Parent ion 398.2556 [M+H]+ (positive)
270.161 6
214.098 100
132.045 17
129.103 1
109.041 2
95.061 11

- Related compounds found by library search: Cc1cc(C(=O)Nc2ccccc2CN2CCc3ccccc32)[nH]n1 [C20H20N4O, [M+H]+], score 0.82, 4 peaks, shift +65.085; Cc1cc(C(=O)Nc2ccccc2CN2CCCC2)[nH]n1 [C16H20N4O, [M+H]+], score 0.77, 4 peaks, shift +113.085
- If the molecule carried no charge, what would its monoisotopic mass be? 397.2478
- Formulas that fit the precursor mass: C22H31N5O2 (+1.4 ppm), C22H39NOS2 (+2.6 ppm), C21H36ClN3O2 (-3.2 ppm), C20H41Cl2NO2 (-7.8 ppm); 35 CHNOPSFCl formulas within 10 ppm
- Which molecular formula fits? C22H31N5O2
- Moieties: amide; tertiary amine; benzene ring; piperidine; pyrazole
- Structure, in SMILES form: Cc1cc(C(=O)Nc2ccccc2CN2CCCC(C(N)=O)C2)nn1C(C)(C)C
- MS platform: Bruker timsTOF Pro 2
- CE: 40 eV
- Collision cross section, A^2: 205.0
